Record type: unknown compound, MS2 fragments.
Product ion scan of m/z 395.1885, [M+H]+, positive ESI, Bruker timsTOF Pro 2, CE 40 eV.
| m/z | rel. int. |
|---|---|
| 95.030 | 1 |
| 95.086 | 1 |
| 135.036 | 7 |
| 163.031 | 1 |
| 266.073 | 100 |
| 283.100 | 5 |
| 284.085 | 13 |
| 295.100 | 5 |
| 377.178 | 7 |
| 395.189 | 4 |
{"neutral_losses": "H2O (water) to 377.178", "formula": "C22H23FN4O2", "smiles": "CC(O)C1CCN(C(=O)c2nc(-c3ccccc3)n(-c3ccc(F)cc3)n2)CC1"}
